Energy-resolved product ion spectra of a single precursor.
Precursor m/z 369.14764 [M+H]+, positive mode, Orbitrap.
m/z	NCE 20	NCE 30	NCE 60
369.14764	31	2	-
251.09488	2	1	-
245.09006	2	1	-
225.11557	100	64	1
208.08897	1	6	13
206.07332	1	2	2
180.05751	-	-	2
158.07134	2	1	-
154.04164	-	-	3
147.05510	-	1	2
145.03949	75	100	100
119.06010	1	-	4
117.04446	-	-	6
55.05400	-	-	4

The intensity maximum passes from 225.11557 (C12H18ClN2+) at low energy to 145.03949 (C8H5N2O+) at high energy.
Fragments: 225.11557 C12H18ClN2+, 208.08897 C12H15ClN+, 145.03949 C8H5N2O+
Formula: C20H21ClN4O
Smiles: Cc1ccc(Cl)cc1N1CCC(CNC(=O)c2c[nH]c3ncccc23)C1
